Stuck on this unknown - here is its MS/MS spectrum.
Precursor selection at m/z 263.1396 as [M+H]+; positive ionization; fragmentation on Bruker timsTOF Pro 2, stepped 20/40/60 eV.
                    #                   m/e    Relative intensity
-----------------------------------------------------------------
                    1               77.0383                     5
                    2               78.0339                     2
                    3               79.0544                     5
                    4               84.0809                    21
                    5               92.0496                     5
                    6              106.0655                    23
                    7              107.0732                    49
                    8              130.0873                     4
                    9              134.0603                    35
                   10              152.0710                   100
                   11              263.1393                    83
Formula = C14H18N2O3
Smiles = Cc1ccc(CC(=O)N2CCCCC2C(=O)O)cn1
